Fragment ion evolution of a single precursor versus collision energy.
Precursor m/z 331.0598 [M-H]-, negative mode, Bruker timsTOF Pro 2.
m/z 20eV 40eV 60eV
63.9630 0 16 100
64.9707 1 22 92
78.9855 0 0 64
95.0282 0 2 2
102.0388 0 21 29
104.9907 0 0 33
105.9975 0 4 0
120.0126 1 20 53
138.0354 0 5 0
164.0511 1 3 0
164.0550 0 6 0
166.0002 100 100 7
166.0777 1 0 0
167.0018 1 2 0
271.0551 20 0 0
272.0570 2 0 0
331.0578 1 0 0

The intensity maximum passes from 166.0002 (C4H8NO2S2-) at low energy to 63.9630 (O2S-) at high energy.
Fragment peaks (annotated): 271.0551 C11H12FN2O3S-; 166.0002 C4H8NO2S2-; 120.0126 C3H6NO2S-; 102.0388 C4H8NS-; 78.9855 CH3O2S-; 64.9707 HO2S-; 63.9630 O2S-
Predicted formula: C13H17FN2O3S2
Proposed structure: O=C(NCCS(=O)(=O)N1CCSCC1)c1ccc(F)cc1
